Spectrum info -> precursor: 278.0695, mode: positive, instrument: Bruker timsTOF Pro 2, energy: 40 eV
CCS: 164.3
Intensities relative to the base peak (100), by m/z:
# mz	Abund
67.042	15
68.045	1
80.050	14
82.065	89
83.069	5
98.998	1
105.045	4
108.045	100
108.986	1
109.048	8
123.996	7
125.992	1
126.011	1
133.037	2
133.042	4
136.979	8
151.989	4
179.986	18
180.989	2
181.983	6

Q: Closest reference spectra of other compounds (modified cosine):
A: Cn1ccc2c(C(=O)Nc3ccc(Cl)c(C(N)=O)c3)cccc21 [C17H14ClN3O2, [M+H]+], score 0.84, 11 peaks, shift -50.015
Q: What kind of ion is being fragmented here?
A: [M+H]+
Q: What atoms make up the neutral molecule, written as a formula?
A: C13H12ClN3O2
Q: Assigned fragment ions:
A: 179.986 C8H3ClNO2+; 108.045 C6H6NO+; 82.065 C5H8N+
Q: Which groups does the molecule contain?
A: amide; benzene ring; aryl chloride
Q: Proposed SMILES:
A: N(C(=O)c1cccn1C)c1ccc(Cl)c(C(N)=O)c1
